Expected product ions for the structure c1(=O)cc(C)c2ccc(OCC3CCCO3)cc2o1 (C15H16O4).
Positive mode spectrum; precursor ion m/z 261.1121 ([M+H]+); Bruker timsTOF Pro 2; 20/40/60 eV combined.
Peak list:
strong (>30%): 261.1128 [C15H17O4+] 177.0553 [C10H9O3+]
medium (5-30%): 121.0653 105.0701 103.0547 [C8H7+] 91.0545 77.0386 [C6H5+]
weak (<5%): 115.0546 [C9H7+] 93.0701 85.0648 [C5H9O+] 79.0540 68.9971
